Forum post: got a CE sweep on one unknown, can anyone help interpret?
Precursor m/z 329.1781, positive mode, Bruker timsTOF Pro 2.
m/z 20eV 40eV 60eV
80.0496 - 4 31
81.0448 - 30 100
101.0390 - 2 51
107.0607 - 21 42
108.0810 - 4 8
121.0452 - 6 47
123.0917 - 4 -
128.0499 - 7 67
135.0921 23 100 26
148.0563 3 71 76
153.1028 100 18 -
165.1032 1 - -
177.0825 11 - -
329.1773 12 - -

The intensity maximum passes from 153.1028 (C8H13N2O+) at low energy to 81.0448 (C4H5N2+) at high energy.
What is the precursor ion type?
[M+H]+
Fragment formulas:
177.0825 C10H10FN2+; 153.1028 C8H13N2O+; 148.0563 C9H7FN+; 135.0921 C8H11N2+; 128.0499 C9H6N+; 121.0452 C8H6F+; 107.0607 C6H7N2+; 101.0390 C8H5+
Neutral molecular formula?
C18H21FN4O
Translate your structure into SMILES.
CC(NCC1CCCOC1c1ccn[nH]1)c1ccc(C#N)c(F)c1
